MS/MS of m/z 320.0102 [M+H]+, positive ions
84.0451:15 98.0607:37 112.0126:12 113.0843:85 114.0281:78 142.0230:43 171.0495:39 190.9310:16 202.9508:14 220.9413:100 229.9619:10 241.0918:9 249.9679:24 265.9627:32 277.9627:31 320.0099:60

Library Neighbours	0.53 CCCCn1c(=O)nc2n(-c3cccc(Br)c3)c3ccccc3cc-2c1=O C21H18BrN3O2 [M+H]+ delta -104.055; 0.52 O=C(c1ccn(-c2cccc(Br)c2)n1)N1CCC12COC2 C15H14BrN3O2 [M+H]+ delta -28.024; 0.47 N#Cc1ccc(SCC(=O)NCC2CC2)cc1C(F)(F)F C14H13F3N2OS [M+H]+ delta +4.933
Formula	C12H12BrF2NO2
Fragments	220.9413 C7H4BrF2O+, 171.0495 C8H7F2NO+, 142.0230 C7H4F2O+, 114.0281 C6H4F2+, 113.0843 C6H11NO+
Groups	amide; benzene ring; aryl fluoride; aryl bromide
Smiles	Fc1cc(F)c(OCC(=O)NCC2CC2)c(Br)c1
Instrument	Bruker timsTOF Pro 2
Collision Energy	stepped 20/40/60 eV
